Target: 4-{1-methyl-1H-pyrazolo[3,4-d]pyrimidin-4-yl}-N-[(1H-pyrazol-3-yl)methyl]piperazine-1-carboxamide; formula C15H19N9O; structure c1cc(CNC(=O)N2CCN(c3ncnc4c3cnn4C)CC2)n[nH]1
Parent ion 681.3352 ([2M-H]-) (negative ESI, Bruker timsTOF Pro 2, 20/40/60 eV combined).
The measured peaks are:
DOMINANT, >30%: 217.121 [C10H13N6-]; 340.164 [C15H18N9O-] | INTERMEDIATE, 5-30%: 122.035 [C5H4N3O-] | MINOR, <5%: 148.062 [C6H6N5-]
Collision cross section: 243.9
